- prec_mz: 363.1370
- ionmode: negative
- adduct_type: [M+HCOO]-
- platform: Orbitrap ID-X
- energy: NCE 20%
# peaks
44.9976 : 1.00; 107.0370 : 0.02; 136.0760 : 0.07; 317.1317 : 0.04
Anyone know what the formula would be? C17H22N2O2S
Major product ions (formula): 317.1317 C17H21N2O2S-, 136.0760 C8H10NO-
Q: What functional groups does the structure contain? urea; benzene ring; thiophene
Annotated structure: CCOc1ccc(NC(=O)NCC(C)(C)c2ccsc2)cc1
